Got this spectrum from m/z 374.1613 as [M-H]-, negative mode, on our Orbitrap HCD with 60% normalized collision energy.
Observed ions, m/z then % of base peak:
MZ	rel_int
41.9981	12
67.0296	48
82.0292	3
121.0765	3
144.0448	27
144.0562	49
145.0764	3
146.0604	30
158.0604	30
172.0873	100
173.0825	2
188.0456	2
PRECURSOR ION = C21H20N5O2-
FRAGMENTS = 172.0873 C10H10N3-; 158.0604 C10H8NO-; 146.0604 C9H8NO-; 145.0764 C9H9N2-; 144.0562 C8H6N3-; 144.0448 C9H6NO-; 67.0296 C3H3N2-; 41.9981 CNO-
FORMULA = C21H21N5O2
GROUPS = amide, lactam, benzene ring, pyridine, imidazole
SMILES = O=C(CCC1Cc2ccccc2NC1=O)NCc1ccc(-n2ccnc2)nc1
